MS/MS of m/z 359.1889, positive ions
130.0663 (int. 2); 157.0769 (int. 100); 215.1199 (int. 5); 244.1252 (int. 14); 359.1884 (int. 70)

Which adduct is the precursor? [M+H]+
Possible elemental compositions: C16H24F2N4O3 (-0.1 ppm), C20H27N2O2P (+1.7 ppm), C15H31FO6S (-2.6 ppm), C19H23FN4O2 (+3.1 ppm), C22H30S2 (+7.6 ppm); 58 CHNOPSFCl formulas within 10 ppm
Neutral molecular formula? C19H23FN4O2
Product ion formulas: 244.1252 C14H15FN3+, 215.1199 C10H16FN2O2+, 157.0769 C7H10FN2O+
Predicted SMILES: O=C(C1CC(F)CN1Cc1ccnn1-c1ccccc1)N1CCOCC1
Which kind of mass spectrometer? Bruker timsTOF Pro 2
Energy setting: 20 eV
Collision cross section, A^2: 178.4
